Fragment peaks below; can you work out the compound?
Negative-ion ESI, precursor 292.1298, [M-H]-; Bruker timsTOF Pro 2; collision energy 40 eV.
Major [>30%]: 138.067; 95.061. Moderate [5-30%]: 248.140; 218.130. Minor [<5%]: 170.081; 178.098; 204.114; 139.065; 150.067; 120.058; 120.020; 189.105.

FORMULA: C14H19N3O4
SMILES: C1N(C(=O)c2cc(CC)[nH]n2)CC2COCCC12C(=O)O
